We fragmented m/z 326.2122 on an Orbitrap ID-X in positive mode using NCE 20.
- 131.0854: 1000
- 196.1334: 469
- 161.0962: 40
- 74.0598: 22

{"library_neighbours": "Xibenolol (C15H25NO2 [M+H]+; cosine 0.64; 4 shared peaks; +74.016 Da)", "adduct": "[M+H]+", "formula": "C21H27NO2", "fragments": "196.1334 C11H18NO2+; 161.0962 C11H13O+; 131.0854 C10H11+", "class": "Benzenoids > Tetralins", "groups": "alcohol; secondary amine; benzene ring", "smiles": "CCc1ccccc1OCC(O)CNC1CCCc2ccccc21"}
